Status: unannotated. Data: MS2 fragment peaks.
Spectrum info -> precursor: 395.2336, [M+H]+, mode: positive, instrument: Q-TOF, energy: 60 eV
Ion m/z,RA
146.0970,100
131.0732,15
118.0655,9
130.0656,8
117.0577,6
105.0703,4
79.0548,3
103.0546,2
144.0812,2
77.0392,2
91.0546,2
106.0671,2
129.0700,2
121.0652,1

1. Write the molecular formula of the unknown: C24H30N2O3
2. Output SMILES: COc1ccc(C2(CNC(=O)C(C)N3CCc4ccccc43)CCOCC2)cc1
